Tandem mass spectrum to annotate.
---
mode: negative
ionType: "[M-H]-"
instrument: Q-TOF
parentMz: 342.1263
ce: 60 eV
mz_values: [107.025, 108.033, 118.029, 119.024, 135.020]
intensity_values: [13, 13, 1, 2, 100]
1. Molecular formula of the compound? C18H18FN3O3
2. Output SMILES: c1(=O)ccc(NC(=O)C2CC(=O)N(C)C2)cn1Cc1cccc(F)c1
3. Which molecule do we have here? N-{1-[(3-fluorophenyl)methyl]-6-oxo-1,6-dihydropyridin-3-yl}-1-methyl-5-oxopyrrolidine-3-carboxamide
